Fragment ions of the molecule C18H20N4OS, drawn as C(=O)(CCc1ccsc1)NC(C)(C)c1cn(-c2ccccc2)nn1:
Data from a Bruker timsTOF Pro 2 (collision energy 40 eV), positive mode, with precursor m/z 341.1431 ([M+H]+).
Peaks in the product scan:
77.0391/36 <C6H5+>; 91.0548/3; 97.0110/3 <C5H5S+>; 104.0500/100; 115.0548/6; 117.0579/6; 130.0655/6; 141.0711/3; 142.0663/4; 143.0734/80; 156.0811/4; 157.0890/11; 158.0968/65; 186.1030/7 <C11H12N3+>
